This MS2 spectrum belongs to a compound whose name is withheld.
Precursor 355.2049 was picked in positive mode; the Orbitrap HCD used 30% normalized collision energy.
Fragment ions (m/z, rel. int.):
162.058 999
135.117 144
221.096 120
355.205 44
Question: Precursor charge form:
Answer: [M+H]+
Question: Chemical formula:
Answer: C18H30N2O3S
Question: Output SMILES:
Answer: CN(CC(=O)N(C)C1C2CC3CC(C2)CC1C3)C1CCS(=O)(=O)C1
